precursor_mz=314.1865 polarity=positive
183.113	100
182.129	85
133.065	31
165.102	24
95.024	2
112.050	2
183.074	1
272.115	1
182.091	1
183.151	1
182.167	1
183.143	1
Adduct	[M+H]+
Formula	C18H23N3O2
Groups	amide; alcohol; benzene ring; pyrazole
Smiles	CCC(CC)n1ccc(C(=O)NC2c3ccccc3CC2O)n1
Instrument	Orbitrap ID-X
Collision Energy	20% (normalized)
